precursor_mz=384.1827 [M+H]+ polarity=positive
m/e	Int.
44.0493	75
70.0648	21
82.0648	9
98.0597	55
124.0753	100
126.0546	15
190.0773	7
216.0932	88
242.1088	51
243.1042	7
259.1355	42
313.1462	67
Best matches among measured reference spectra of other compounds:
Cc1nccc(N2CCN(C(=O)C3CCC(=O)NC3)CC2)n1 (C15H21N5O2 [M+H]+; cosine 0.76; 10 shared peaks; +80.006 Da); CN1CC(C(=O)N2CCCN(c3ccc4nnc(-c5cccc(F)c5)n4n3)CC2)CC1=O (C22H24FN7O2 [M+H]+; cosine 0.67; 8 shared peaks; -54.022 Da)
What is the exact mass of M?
383.1758
Candidate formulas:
C17H26ClF4N3 (+0.7 ppm), C20H22FN5O2 (-0.9 ppm), C15H31ClN3O4P (+3.5 ppm); 33 CHNOPSFCl formulas within 5 ppm
Give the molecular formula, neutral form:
C20H22FN5O2
Assign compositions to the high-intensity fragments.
313.1462 C17H18FN4O+; 216.0932 C12H11FN3+; 124.0753 C7H10NO+; 98.0597 C5H8NO+; 44.0493 C2H6N+
Diagnostic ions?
70.0648 = pyrrolinium (proline/pyrrolidine immonium)
Report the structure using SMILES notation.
Fc1c(-c2ccccc2)ncnc1N1CCN(C(=O)C2CC(=O)N(C)C2)CC1
Substance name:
4-[4-(5-Fluoro-6-phenylpyrimidin-4-yl)piperazine-1-carbonyl]-1-methylpyrrolidin-2-one
Instrument:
Orbitrap ID-X
Energy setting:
NCE 60
